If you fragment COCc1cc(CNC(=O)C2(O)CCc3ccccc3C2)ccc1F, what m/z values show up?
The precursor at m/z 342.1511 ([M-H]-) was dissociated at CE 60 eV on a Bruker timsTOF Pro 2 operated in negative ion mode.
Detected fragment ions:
Tall, over 30%: m/z 107.0306, 129.0716, 139.0564, 143.0501
Medium, 5 to 30%: m/z 87.0245, 115.0545, 119.0505, 128.0625, 142.0296, 145.0670, 162.0368, 194.0645
